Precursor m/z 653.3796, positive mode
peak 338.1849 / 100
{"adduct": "[2M+Na]+", "formula": "C18H25N3O2", "instrument": "Bruker timsTOF Pro 2", "collision_energy": "40 eV", "ccs": "247.8"}
